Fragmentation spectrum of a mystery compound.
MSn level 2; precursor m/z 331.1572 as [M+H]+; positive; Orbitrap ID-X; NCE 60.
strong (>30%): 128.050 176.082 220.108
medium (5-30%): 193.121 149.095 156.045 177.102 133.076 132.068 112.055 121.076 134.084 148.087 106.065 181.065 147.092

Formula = C17H19FN4O2
Smiles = Cc1cc(F)cnc1C(=O)NCc1ccnc(N2CCOCC2)c1
